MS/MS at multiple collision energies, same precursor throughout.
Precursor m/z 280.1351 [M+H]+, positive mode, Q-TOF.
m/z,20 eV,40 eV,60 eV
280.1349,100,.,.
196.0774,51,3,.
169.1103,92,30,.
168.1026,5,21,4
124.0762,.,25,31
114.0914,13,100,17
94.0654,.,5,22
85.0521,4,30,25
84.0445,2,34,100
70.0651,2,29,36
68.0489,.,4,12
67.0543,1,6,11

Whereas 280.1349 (C15H19FNO3+) is the most intense fragment under gentle conditions, 84.0445 (C4H6NO+) prevails under harsh ones.
- Top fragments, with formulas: 196.0774 C10H11FNO2+, 169.1103 C9H15NO2+, 124.0762 C7H10NO+, 114.0914 C6H12NO+, 94.0654 C6H8N+, 85.0521 C4H7NO+, 84.0445 C4H6NO+, 70.0651 C4H8N+
- Formula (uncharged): C15H18FNO3
- Structure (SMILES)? O=C1C(Oc2ccc(F)cc2)CCN1C1CCOCC1
